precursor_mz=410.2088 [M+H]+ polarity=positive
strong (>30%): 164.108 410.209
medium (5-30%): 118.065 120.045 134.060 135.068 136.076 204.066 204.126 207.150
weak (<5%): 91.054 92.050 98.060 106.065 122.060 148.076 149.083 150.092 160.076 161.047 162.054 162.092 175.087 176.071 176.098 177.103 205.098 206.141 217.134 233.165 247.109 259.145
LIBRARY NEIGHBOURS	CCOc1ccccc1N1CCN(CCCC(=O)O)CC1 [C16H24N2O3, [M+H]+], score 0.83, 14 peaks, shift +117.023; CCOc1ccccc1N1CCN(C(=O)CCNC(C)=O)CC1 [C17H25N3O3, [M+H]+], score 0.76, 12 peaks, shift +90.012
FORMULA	C23H27N3O4
GROUPS	imide, methoxy, tertiary amine, aniline nitrogen, benzene ring, piperazine
SMILES	CCOc1ccccc1N1CCN(C2CC(=O)N(c3ccccc3OC)C2=O)CC1
INSTRUMENT	Bruker timsTOF Pro 2
COLLISION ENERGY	20/40/60 eV combined
CCS	195.7
